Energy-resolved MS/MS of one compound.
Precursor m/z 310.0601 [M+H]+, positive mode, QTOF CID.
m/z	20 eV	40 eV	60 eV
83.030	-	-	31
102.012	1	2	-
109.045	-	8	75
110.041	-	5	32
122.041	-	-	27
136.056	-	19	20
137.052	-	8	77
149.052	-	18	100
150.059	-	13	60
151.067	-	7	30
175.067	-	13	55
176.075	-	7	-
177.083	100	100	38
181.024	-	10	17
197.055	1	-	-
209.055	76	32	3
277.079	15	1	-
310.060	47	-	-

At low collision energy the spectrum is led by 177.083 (C10H10FN2+); at high energy, 149.052 (C8H6FN2+) takes over.
Q: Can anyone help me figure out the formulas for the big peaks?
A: 209.055 C10H10FN2S+; 181.024 C8H6FN2S+; 177.083 C10H10FN2+; 175.067 C10H8FN2+; 151.067 C8H8FN2+; 150.059 C8H7FN2+; 149.052 C8H6FN2+; 137.052 C7H6FN2+
Q: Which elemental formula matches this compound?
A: C12H12FN5S2
Q: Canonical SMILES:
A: CCn1c(CSc2nnc(N)s2)nc2c(F)cccc21
